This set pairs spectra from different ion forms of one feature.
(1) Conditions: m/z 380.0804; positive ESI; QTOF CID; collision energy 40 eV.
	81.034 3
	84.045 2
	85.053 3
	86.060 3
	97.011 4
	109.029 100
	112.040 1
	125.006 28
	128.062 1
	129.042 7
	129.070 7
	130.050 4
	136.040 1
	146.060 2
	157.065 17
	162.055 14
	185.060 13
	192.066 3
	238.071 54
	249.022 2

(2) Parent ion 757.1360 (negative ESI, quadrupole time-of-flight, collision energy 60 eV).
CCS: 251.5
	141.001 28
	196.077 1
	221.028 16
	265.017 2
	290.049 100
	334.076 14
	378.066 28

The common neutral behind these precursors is 379.0731 from 380.0804 as [M+H]+, 379.0716 from 757.1360 as [2M-H]-.
Q: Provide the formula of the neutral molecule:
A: C17H17NO7S
Q: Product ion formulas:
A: from the [2M-H]- precursor, 378.066 C17H16NO7S-, 334.076 C16H16NO5S-, 290.049 C14H12NO4S-, 221.028 C11H9O3S-, 141.001 C6H5O2S-
Q: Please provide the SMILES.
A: C1CN(C(=O)c2occc2CS(=O)(=O)c2ccccc2)CC(C(=O)O)O1
